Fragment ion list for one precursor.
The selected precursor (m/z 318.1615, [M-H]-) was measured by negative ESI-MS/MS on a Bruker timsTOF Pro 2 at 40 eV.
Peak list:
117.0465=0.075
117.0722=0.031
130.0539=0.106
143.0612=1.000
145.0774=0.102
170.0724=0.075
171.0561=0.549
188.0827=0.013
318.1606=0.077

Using [M-H]-, the arithmetic 318.1615 + 1.0073 gives 319.1688 Da for M.
Elemental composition C20H21N3O (+1.0 ppm, RDBE 12), picked from 23 formulas within 10 ppm.
What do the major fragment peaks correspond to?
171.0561 C10H7N2O-, loss of C10H13N
170.0724 C10H8N3-, loss of C10H12O
145.0774 C9H9N2-, loss of C11H11NO
143.0612 C9H7N2-, loss of C11H13NO
130.0539 C8H6N2-, loss of C12H14NO
117.0722 C9H9-, loss of C11H11N3O
117.0465 C7H5N2-, loss of C13H15NO
Rough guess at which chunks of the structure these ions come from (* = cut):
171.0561 *C(=O)CCc1nc2ccccc2[nH]1
145.0774 *CCc1nc2ccccc2[nH]1
143.0612 *CCc1nc2ccccc2[nH]1
130.0539 *Cc1nc2ccccc2[nH]1
Conclusion: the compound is O=C(CCc1nc2ccccc2[nH]1)NCC1(c2ccccc2)CC1, formula C20H21N3O.
